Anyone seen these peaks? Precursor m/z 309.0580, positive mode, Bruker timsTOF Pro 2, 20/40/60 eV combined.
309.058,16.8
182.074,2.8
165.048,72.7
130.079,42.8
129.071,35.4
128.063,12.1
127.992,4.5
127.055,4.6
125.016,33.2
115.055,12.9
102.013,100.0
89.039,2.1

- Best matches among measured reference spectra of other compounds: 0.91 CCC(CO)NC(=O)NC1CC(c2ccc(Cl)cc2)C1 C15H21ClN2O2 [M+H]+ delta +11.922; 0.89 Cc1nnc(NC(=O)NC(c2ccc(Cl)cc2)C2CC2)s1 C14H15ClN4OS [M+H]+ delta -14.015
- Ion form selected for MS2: [M+H]+
- So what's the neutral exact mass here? 308.0499
- Suggest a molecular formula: C13H13ClN4OS
- Groups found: urea; benzene ring; aryl chloride
- Canonical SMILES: O=C(Nc1nncs1)NC(c1ccc(Cl)cc1)C1CC1
- Give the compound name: 1-[(4-chlorophenyl)(cyclopropyl)methyl]-3-(1,3,4-thiadiazol-2-yl)urea
